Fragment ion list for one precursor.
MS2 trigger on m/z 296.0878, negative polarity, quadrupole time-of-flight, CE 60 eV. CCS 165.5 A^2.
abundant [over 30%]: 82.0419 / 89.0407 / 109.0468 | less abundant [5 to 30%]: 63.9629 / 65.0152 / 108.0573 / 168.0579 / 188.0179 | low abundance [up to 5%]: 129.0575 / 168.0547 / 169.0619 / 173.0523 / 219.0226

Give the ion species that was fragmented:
[M-H]-
Formula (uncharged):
C13H16FN3O2S
Name:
2-fluoro-5-methyl-N-[1-(propan-2-yl)-1H-pyrazol-5-yl]benzene-1-sulfonamide
2D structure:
Cc1ccc(F)c(S(=O)(=O)Nc2ccnn2C(C)C)c1
